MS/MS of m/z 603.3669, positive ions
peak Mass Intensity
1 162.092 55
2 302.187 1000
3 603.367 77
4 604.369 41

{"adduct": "[2M+H]+", "formula": "C17H23N3O2", "fragments": "302.187 C17H24N3O2+; 162.092 C10H12NO+", "smiles": "C1(NC(=O)NCc2ccc(N3CCCC3=O)cc2)CCCC1", "name": "3-cyclopentyl-1-{[4-(2-oxopyrrolidin-1-yl)phenyl]methyl}urea", "instrument": "Bruker timsTOF Pro 2", "collision_energy": "20 eV", "ccs": "241.1"}
